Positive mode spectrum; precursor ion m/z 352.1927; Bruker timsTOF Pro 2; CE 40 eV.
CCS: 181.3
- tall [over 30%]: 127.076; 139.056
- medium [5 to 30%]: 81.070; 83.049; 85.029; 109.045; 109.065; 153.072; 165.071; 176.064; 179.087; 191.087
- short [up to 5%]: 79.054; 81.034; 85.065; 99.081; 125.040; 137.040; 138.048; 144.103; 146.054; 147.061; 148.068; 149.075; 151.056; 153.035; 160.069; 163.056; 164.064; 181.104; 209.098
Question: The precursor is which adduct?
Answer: [M+H]+
Question: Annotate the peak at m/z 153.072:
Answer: C9H10FO+
Question: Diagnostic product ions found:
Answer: 109.045 = fluorobenzyl
Question: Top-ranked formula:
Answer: C19H26FNO4
Question: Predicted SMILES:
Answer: COc1cccc(C2(NC(=O)CCC3CCCO3)CCOCC2)c1F
